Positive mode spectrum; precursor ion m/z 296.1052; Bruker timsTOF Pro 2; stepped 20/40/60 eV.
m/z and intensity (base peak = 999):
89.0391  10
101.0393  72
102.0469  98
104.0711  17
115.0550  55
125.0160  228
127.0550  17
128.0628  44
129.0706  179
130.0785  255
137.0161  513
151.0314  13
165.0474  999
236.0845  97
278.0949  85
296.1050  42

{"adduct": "[M+H]+", "neutral_mass": "295.0975", "precursor_ion": "C15H19ClNO3+", "fragments": "278.0949 C15H17ClNO2+, 236.0845 C13H15ClNO+, 165.0474 C10H10Cl+, 137.0161 C8H6Cl+, 130.0785 C10H10+, 129.0706 C10H9+, 125.0160 C7H6Cl+, 102.0469 C8H6+", "neutral_losses": "H2O (water) to 278.0949; C2H4O2 (acetic acid) to 236.0845", "diagnostic_ions": "125.0160 = chlorobenzyl", "formula": "C15H18ClNO3", "rdbe": "7", "groups": "carboxylic acid; amide; benzene ring; aryl chloride", "name": "3-{[1-(4-chlorophenyl)cyclobutyl]formamido}butanoic acid", "smiles": "CC(CC(=O)O)NC(=O)C1(c2ccc(Cl)cc2)CCC1"}
